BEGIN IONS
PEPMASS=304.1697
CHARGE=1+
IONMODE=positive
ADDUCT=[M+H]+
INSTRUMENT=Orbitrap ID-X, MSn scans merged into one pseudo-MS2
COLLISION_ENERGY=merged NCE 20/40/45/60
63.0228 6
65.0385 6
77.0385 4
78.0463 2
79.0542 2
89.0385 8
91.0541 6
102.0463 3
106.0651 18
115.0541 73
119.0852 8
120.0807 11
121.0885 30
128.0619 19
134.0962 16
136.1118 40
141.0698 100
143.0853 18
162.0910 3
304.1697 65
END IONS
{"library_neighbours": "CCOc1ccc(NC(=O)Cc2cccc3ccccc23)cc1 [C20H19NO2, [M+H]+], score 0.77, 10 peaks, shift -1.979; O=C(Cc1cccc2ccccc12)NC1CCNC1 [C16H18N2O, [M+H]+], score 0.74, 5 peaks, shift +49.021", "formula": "C21H21NO", "precursor_ion": "C21H22NO+", "diagnostic_ions": "91.0541 = benzyl/tropylium, 77.0385 = phenyl", "smiles": "Cc1cc(C)c(NC(=O)Cc2cccc3ccccc23)c(C)c1"}
